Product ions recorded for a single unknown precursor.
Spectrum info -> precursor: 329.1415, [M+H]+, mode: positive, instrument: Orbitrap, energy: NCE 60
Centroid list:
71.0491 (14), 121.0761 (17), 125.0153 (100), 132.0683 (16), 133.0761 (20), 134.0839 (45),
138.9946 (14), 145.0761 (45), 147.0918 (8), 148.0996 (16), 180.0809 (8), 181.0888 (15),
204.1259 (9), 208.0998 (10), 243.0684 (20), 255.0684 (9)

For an [M+H]+ ion, the uncharged species has mass 329.1415 - 1.0073 = 328.1342 Da.
Elemental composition C19H21ClN2O (-0.1 ppm, RDBE 10), picked from 25 formulas within 5 ppm.
Assign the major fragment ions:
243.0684 C14H12ClN2+, loss of C5H10O
148.0996 C9H12N2+, loss of C10H10ClO
145.0761 C9H9N2+, loss of C10H13ClO
134.0839 C8H10N2+, loss of C11H12ClO
133.0761 C8H9N2+, loss of C11H13ClO
125.0153 C7H6Cl+, loss of C12H16N2O; chlorobenzyl
121.0761 C7H9N2+, loss of C12H13ClO
The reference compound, c1cc(C(=O)c2cc(N)cc(N3CCC(C)CC3)c2)ccc1Cl, has the formula C19H21ClN2O.
